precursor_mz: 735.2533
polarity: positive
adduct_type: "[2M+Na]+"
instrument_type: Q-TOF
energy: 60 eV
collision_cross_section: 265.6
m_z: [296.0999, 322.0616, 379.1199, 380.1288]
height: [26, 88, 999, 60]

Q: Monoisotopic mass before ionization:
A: 356.1307
Q: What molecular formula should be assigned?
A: C18H20N4O2S
Q: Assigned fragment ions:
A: 379.1199 C18H20N4NaO2S+
